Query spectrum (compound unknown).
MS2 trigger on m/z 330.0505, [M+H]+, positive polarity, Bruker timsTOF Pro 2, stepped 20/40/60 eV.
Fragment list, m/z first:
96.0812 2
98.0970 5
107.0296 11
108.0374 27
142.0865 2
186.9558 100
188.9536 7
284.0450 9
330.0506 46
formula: C14H17BrFNO2
smiles: CC1CCCC(C(=O)O)N1Cc1cc(F)ccc1Br
